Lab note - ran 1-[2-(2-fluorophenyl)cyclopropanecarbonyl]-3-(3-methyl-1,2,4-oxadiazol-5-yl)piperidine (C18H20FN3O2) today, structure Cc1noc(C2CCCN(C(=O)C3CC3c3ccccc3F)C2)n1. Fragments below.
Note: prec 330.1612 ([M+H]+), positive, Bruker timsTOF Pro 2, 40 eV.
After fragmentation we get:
145.0456; 100 <C10H6F+> / 135.0613; 85 <C9H8F+> / 163.0561; 67 <C10H8FO+> / 168.1139; 32 / 139.0874; 22 / 115.0550; 21 / 133.0457; 9 <C9H6F+> / 173.0515; 8 / 109.0455; 7 <C7H6F+> / 178.1033; 7 <C11H13FN+> / 84.0811; 4 <C5H10N+> / 125.0394; 3 / 112.0765; 2 <C6H10NO+> / 82.0653; 2 <C5H8N+>
